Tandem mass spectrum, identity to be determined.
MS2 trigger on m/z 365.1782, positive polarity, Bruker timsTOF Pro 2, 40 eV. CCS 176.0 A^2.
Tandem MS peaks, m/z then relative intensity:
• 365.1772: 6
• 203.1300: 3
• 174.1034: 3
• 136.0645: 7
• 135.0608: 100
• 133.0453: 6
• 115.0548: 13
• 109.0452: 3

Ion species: [M+H]+
Assign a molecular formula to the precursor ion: C21H22FN4O+
Suggest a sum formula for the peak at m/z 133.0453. C9H6F+
Assigned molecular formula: C21H21FN4O
Rings/DBs: 13
Proposed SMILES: O=C(N1CCCC(c2nnc3ccccn23)C1)C1(c2cccc(F)c2)CC1
Can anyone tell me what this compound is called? 1-[1-(3-fluorophenyl)cyclopropanecarbonyl]-3-{[1,2,4]triazolo[4,3-a]pyridin-3-yl}piperidine
